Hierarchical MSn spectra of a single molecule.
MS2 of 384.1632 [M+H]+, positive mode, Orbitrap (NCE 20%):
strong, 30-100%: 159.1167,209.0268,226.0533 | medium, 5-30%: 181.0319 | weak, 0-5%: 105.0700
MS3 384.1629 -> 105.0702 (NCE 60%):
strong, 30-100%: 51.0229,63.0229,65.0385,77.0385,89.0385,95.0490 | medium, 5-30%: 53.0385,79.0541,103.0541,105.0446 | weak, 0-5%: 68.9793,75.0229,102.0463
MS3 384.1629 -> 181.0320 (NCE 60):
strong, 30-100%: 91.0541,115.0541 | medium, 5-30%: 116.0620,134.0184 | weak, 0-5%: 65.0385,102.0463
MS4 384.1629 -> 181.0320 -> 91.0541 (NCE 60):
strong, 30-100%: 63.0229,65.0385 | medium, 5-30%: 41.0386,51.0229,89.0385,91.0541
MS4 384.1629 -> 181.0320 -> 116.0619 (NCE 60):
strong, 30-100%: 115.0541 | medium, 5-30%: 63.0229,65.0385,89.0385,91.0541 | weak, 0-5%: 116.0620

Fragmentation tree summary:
C22H26NO3S+ -(C14H17NO3S)-> C8H9+
C22H26NO3S+ -(C13H17NO)-> C9H9O2S+ -(C2H2O2S)-> C7H7+
C22H26NO3S+ -(C13H17NO)-> C9H9O2S+ -(HO2S)-> C9H8+
FORMULA: C22H25NO3S
SMILES: Cc1cccc(C2(NC(=O)C3CCS(=O)(=O)c4ccccc43)CCCC2)c1
